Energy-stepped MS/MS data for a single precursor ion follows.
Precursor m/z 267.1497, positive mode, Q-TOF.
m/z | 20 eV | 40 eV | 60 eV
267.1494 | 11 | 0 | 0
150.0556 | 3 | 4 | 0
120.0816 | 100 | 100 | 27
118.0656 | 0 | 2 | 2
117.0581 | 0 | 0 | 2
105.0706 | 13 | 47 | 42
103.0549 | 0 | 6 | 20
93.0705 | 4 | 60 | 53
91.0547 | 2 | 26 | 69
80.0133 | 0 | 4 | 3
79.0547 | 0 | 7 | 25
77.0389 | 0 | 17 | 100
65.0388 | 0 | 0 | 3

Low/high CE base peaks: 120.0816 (C8H10N+) / 77.0389 (C6H5+).
What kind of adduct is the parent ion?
[M+H-CH3OH]+
Major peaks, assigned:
120.0816 C8H10N+; 105.0706 C8H9+; 103.0549 C8H7+; 93.0705 C7H9+; 91.0547 C7H7+; 79.0547 C6H7+; 77.0389 C6H5+
Based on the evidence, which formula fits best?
C18H22N2O2
Deduced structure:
COCc1ccccc1CNC(=O)NCc1cccc(C)c1
